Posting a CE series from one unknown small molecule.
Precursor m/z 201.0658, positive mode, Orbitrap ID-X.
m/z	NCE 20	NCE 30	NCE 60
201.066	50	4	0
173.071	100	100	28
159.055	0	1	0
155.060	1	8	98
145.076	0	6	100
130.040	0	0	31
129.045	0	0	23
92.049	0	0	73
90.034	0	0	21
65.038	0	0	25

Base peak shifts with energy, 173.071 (C10H9N2O+) first, then 145.076 (C9H9N2+) at the top of the ramp.
ADDUCT: [M+H-H2O]+
FRAGMENTS: 173.071 C10H9N2O+, 155.060 C10H7N2+, 145.076 C9H9N2+, 129.045 C8H5N2+
FORMULA: C11H10N2O3
SMILES: O=C(O)CCc1nc2ccccc2[nH]c1=O
